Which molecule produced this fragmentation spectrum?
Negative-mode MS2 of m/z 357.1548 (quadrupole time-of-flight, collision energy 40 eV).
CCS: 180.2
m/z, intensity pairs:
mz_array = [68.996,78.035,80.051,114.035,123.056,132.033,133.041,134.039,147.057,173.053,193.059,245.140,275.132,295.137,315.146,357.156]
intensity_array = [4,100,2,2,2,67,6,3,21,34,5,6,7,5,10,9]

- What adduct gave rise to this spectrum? [M-H]-
- Which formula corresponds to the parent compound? C16H21F3N4O2
- SMILES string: c1(C(=O)NC2CCC(C(F)(F)F)N(C(C)=O)C2)cnccc1N(C)C
- Any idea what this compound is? N-[1-acetyl-6-(trifluoromethyl)piperidin-3-yl]-4-(dimethylamino)pyridine-3-carboxamide
